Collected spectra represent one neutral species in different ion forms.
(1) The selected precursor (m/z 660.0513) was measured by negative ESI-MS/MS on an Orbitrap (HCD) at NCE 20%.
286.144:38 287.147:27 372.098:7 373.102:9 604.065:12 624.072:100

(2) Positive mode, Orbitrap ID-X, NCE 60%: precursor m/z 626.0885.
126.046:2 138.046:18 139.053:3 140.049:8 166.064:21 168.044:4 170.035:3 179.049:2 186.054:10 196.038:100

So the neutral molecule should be 625.0819 from 660.0513 as [M+Cl]-, 625.0812 from 626.0885 as [M+H]+.
1. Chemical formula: C26H17ClF9N3O3
2. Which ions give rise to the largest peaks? from the [M+Cl]- precursor, 624.072 C26H16ClF9N3O3-; 604.065 C26H15ClF8N3O3-
3. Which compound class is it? Benzenoids > Naphthalenes > Naphthalenecarboxylic acids and derivatives
4. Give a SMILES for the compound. O=C(CNC(=O)c1ccc(C2=NOC(c3cc(Cl)cc(C(F)(F)F)c3)(C(F)(F)F)C2)c2ccccc12)NCC(F)(F)F
5. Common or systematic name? Afoxolaner
